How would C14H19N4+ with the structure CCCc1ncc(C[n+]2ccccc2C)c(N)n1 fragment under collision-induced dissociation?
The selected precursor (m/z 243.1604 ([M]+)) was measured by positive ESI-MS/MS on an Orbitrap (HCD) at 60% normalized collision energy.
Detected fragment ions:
94.0651 100.0% [C6H8N+]; 81.0446 80.4%;
122.0714 56.0% [C6H8N3+]; 108.0557 42.6% [C5H6N3+];
135.0793 39.1% [C7H9N3+]; 70.0650 27.6%;
150.1030 20.6% [C8H12N3+]; 54.0338 9.0%
